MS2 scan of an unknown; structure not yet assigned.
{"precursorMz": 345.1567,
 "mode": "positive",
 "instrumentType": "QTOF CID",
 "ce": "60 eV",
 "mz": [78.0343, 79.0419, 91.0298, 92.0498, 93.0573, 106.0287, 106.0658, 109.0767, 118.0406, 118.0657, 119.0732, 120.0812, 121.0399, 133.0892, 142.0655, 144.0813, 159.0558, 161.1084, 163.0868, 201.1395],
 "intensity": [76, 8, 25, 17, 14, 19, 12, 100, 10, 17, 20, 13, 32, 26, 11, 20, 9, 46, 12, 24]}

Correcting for [M+H]+, the parent compound comes out at 345.1567 - 1.0073 = 344.1494 Da.
10 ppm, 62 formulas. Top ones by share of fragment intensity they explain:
C17H20N4O4 +2.8 ppm, 100%
C15H22F2N4OS +3.4 ppm, 100%
C15H17FN8O -4.4 ppm, 100%
C11H21N8O3P +5.8 ppm, 100%
Fragment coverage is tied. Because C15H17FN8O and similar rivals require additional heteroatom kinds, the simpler C17H20N4O4 is chosen (+2.8 ppm; RDBE 10).
The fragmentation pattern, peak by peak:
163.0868 C9H11N2O+, loss of C8H10N2O3
161.1084 C10H13N2+, loss of C7H8N2O4
121.0399 C6H5N2O+, loss of C11H16N2O3
109.0767 C6H9N2+, loss of C11H12N2O4
106.0287 C6H4NO+, loss of C11H17N3O3
93.0573 C6H7N+, loss of C11H14N3O4
92.0498 C6H6N+, loss of C11H15N3O4
91.0298 C5H3N2+, loss of C12H18N2O4
78.0343 C5H4N+, loss of C12H17N3O4
Cleaved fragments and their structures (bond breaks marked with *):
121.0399 *NC(=O)c1cc(*)ccn1
78.0343 *c1ccnc(*)c1
Answer: C17H20N4O4, CC(C)c1nc(C2(NC(=O)c3cc(C(=O)O)ccn3)CCCC2)no1
